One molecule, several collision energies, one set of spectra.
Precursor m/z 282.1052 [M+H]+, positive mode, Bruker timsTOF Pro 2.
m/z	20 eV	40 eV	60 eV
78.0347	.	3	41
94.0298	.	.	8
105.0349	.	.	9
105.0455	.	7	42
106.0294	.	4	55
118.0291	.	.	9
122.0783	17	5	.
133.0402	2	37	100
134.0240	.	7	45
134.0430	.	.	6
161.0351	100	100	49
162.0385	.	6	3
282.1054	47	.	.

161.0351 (C8H5N2O2+) is most intense at low collision energy but is overtaken by 133.0402 (C7H5N2O+) at high collision energy.
Q: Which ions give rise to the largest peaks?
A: 161.0351 C8H5N2O2+, 133.0402 C7H5N2O+, 122.0783 C5H10F2N+
Q: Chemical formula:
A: C13H13F2N3O2
Q: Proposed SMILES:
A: O=C(c1cc(-c2ccoc2)n[nH]1)N1CC(CC(F)F)C1
